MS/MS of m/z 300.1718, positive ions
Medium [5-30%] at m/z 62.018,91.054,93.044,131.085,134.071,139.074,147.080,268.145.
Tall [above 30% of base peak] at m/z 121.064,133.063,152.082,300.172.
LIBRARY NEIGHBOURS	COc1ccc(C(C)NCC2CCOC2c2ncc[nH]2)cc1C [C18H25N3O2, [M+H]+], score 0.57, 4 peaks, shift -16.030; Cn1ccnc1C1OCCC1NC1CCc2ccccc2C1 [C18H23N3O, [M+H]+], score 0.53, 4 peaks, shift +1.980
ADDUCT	[M+H]+
NEUTRAL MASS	299.1634
CANDIDATE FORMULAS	C9H23ClFN7O (+2.9 ppm), C8H23FN7O2P (+3.5 ppm), C17H21N3O2 (+3.8 ppm); 11 CHNOPSFCl formulas within 5 ppm
FORMULA	C17H21N3O2
FRAGMENTS	152.082 C7H10N3O+, 139.074 C6H9N3O+, 133.063 C7H7N3+
GROUPS	methoxy, benzene ring, pyrrolidine, pyrimidine
SMILES	c1(C2CCN(c3cc(COC)ncn3)C2)ccccc1OC
INSTRUMENT	Orbitrap ID-X
COLLISION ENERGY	NCE 45
